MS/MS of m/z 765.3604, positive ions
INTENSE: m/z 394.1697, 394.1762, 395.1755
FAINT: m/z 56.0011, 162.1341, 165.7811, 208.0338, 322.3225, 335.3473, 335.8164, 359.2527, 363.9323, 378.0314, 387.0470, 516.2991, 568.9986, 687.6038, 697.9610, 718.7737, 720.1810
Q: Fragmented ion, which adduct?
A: [2M+Na]+
Q: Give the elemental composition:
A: C20H25N3O4
Q: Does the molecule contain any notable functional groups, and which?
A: amide; benzene ring; pyrazole
Q: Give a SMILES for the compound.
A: CC(C)n1cc(C2OCCC2C(=O)Nc2ccc(OC3COC3)cc2)cn1
Q: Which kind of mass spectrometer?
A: Bruker timsTOF Pro 2
Q: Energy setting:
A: 20 eV
Q: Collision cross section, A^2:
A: 286.5
